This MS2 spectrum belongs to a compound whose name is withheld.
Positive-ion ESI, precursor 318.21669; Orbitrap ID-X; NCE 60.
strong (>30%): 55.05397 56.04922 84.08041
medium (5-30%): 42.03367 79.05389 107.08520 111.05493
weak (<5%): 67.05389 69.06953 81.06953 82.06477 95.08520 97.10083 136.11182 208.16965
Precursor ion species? [M+H]+. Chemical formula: C18H27N3O2. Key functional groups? amide; piperidine. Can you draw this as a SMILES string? Cc1ccc(OC2CCN(C(=O)CCC3CCCC3)CC2)nn1.
